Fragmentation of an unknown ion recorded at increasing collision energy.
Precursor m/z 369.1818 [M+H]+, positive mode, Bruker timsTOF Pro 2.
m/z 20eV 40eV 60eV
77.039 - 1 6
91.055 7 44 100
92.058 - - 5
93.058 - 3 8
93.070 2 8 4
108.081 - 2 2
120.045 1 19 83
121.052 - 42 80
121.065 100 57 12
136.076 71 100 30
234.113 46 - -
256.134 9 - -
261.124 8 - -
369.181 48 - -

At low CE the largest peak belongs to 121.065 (C8H9O+); by high CE, 91.055 (C7H7+) is largest.
- What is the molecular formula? C21H24N2O4
- Connectivity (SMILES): N1(c2ccccc2OC)CC(C(=O)N(C)Cc2ccccc2OC)CC1=O
